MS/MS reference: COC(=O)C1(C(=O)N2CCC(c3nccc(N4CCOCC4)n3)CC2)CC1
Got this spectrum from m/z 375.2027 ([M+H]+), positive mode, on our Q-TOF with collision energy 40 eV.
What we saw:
95.0135	30	C5H3O2+
97.0291	14	C5H5O2+
127.0400	71	C6H7O3+
218.1290	5	C12H16N3O+
232.1450	25	C13H18N3O+
247.1557	21	C13H19N4O+
273.1348	5	C14H17N4O2+
275.1508	100	C14H19N4O2+
315.1809	9	C17H23N4O2+
325.1659	14	C18H21N4O2+
343.1770	88	C18H23N4O3+
375.2039	52	C19H27N4O4+
